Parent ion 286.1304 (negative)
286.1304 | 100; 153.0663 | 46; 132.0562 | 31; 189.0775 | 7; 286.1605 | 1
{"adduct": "[M-H]-", "formula": "C14H17N5O2", "fragments": "189.0775 C9H9N4O-; 153.0663 C7H9N2O2-; 132.0562 C7H6N3-", "smiles": "O=C(CNC(=O)C1CCCN1)Nc1ccc2cn[nH]c2c1", "instrument": "Orbitrap ID-X", "collision_energy": "NCE 20%"}
